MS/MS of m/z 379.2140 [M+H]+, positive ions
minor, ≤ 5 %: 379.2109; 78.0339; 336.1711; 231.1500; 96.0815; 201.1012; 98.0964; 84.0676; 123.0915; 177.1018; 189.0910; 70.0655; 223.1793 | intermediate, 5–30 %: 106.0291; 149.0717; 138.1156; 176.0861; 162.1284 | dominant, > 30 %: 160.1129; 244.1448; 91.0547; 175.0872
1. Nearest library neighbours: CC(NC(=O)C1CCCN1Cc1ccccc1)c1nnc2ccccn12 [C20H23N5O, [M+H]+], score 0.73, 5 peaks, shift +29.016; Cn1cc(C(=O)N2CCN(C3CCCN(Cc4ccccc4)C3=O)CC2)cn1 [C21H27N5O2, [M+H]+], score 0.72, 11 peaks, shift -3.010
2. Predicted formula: C22H26N4O2
3. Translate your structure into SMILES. O=C(c1ccncc1)N1CCN(C2CCCN(Cc3ccccc3)C2=O)CC1
4. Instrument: Bruker timsTOF Pro 2
5. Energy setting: 40 eV
6. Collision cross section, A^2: 199.9
